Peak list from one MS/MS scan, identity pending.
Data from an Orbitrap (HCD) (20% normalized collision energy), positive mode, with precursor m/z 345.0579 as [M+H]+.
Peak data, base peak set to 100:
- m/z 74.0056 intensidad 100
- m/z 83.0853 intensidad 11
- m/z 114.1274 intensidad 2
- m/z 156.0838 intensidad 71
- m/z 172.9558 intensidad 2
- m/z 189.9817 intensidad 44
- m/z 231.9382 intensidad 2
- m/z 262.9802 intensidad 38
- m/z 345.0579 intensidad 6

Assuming [M+H]+, what neutral mass results? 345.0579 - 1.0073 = 344.0506 Da.
Within 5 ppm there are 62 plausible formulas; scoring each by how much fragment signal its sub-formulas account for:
C8H15Cl2FN8S +1.4 ppm, 85%
C14H18ClN2O2PS -2.6 ppm, 99%
C15H18Cl2N2OS -3.1 ppm, 99%
Candidate C15H18Cl2N2OS preferred (-3.1 ppm, RDBE 7); candidates such as C14H18ClN2O2PS achieve the same coverage only with more heteroatom kinds.
Can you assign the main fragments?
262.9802 C9H9Cl2N2OS+, loss of C6H10
189.9817 C7H6Cl2NO+, loss of C8H13NS
156.0838 C8H14NS+, loss of C7H5Cl2NO
83.0853 C6H11+, loss of C9H8Cl2N2OS
74.0056 C2H4NS+, loss of C13H15Cl2NO
Fragments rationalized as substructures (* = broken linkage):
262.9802 *N(C)C(=S)NC(=O)c1ccc(Cl)cc1Cl
189.9817 *NC(=O)c1ccc(Cl)cc1Cl
156.0838 *C(=S)N(C)C1CCCCC1
83.0853 *C1CCCCC1
Confirmed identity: 2,4-dichloro-N-[cyclohexyl(methyl)carbamothioyl]benzamide, C15H18Cl2N2OS, CN(C(=S)NC(=O)c1ccc(Cl)cc1Cl)C1CCCCC1
